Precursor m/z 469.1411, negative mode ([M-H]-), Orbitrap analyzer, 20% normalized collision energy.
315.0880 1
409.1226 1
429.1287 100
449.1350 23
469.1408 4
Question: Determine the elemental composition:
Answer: C23H21F3N6S
Question: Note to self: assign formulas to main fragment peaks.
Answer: 449.1350 C23H19F2N6S-, 429.1287 C23H18FN6S-
Question: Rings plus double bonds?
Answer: 15
Question: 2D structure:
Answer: n1cnc(NC2CCN(Cc3ccc4[nH]c(C#N)cc4c3)CC2)c2cc(CC(F)(F)F)sc12
